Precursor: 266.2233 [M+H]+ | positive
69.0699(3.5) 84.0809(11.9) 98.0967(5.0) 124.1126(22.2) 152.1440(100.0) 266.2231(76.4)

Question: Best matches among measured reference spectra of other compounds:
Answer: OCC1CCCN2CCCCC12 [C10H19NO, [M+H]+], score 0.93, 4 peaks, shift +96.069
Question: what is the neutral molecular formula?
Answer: C15H27N3O
Question: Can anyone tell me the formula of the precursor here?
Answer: C15H28N3O+
Question: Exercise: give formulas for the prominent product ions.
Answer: 152.1440 C10H18N+, 124.1126 C8H14N+, 84.0809 C5H10N+
Question: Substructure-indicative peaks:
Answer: 84.0809 = tetrahydropyridinium (piperidine type)
Question: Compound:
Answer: 1-[1-(cyclobutylmethyl)piperidin-4-yl]pyrrolidine-2-carboxamide
Question: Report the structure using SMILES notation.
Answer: NC(=O)C1CCCN1C1CCN(CC2CCC2)CC1
Question: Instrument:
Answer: Bruker timsTOF Pro 2
Question: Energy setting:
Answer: stepped 20/40/60 eV
Question: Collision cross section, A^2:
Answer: 159.4
